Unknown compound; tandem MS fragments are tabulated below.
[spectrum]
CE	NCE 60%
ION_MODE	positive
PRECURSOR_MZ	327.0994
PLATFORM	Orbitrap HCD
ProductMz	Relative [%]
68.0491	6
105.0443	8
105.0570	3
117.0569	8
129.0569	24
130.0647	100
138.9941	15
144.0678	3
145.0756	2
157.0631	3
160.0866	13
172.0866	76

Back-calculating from [M+H]+, 327.0994 - 1.0073 yields a neutral mass of 326.0921 Da.
Of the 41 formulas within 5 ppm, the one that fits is C17H15ClN4O (-4.0 ppm, RDBE 12).
Product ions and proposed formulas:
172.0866 C10H10N3+, loss of C7H6ClNO
160.0866 C9H10N3+, loss of C8H6ClNO
138.9941 C7H4ClO+, loss of C10H12N4
117.0569 C8H7N+, loss of C9H9ClN3O
Candidate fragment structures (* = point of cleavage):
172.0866 *Cc1cc(-c2ccccn2)nn1C
160.0866 *c1cc(-c2ccccn2)nn1C
138.9941 *C(=O)c1cccc(Cl)c1
Verdict: Cn1nc(-c2ccccn2)cc1CNC(=O)c1cccc(Cl)c1 (formula C17H15ClN4O).
